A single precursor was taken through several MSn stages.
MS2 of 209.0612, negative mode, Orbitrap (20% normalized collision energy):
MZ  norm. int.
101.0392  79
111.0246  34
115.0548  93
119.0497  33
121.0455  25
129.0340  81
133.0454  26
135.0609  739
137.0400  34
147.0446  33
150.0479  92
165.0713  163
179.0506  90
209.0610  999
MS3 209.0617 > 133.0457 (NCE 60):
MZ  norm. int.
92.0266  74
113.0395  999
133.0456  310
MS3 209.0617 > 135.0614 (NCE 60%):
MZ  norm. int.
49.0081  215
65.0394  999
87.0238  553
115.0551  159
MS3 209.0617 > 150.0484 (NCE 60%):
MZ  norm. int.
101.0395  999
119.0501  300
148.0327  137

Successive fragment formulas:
C11H10FO3- -(C2H4O3)-> C9H6F-
C11H10FO3- -(C2H2O3)-> C9H8F-
C11H10FO3- -(C2H3O2)-> C9H7FO-
1. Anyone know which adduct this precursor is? [M-H]-
2. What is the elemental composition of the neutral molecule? C11H11FO3
3. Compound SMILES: Fc1ccc(C2CC2C(=O)O)cc1OC
